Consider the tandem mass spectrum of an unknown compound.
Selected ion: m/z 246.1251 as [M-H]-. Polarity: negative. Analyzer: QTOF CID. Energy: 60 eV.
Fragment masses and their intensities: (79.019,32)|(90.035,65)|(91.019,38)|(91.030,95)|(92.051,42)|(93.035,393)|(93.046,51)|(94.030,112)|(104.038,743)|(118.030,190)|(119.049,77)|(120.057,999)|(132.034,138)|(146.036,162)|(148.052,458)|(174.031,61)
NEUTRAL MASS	247.1321
PRECURSOR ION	C13H16N3O2-
FORMULA	C13H17N3O2
GROUPS	amide; furan; pyrazole
SMILES	CCC(=O)Nc1cc(-c2ccco2)nn1C(C)C
